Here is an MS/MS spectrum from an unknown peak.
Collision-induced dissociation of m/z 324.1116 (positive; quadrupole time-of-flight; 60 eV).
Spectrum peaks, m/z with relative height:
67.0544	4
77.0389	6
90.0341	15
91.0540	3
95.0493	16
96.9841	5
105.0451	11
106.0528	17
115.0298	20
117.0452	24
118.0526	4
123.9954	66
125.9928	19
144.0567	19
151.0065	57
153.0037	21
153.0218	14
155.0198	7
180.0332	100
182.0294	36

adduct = [M+H]+
formula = C15H18ClN3O3
rdbe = 8
smiles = Cc1nc(NCC(C(=O)O)C2CCOCC2)c(Cl)cc1C#N
